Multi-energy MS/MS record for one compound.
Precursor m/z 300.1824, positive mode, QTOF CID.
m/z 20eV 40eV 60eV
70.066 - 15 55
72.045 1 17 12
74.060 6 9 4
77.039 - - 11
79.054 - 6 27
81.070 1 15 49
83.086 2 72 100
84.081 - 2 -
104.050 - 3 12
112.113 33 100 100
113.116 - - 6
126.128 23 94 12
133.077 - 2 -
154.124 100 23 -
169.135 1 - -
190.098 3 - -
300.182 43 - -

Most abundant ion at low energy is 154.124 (C9H16NO+); at high energy it is 112.113 (C7H14N+).
Adduct	[M+H]+
Fragments	154.124 C9H16NO+; 126.128 C8H16N+; 112.113 C7H14N+; 104.050 C7H6N+; 83.086 C6H11+; 81.070 C6H9+; 79.054 C6H7+; 77.039 C6H5+
Formula	C16H21N5O
Smiles	CN(C(=O)Cn1nnc(-c2ccccc2)n1)C1CCCCC1
Name	N-cyclohexyl-N-methyl-2-(5-phenyl-2H-1,2,3,4-tetrazol-2-yl)acetamide
